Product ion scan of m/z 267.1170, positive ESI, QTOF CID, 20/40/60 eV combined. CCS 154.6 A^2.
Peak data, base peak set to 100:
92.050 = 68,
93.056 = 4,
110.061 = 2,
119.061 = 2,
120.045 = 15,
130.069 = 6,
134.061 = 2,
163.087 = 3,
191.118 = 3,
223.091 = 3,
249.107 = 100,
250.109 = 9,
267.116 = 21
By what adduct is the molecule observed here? [M+H]+. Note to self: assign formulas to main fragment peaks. 249.107 C13H17N2OS+, 191.118 C11H15N2O+, 163.087 C9H11N2O+, 130.069 C6H12NS+, 120.045 C7H6NO+, 92.050 C6H6N+. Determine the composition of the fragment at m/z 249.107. C13H17N2OS+. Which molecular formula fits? C13H18N2O2S. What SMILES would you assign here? Cc1cccc(C(=O)N2CCS(=O)CC(C)C2)n1.
